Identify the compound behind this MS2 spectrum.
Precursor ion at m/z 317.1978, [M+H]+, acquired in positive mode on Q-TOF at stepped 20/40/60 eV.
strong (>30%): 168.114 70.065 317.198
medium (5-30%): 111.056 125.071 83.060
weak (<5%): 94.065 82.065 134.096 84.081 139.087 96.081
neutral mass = 316.1899
precursor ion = C17H25N4O2+
fragments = 168.114 C8H14N3O+; 125.071 C6H9N2O+; 111.056 C5H7N2O+; 83.060 C4H7N2+; 70.065 C4H8N+
formula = C17H24N4O2
rdbe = 8
groups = amide; tertiary amine; urea; benzene ring; piperidine
smiles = CCc1cccc(NC(=O)CN2CCC3C(C2)NC(=O)N3C)c1
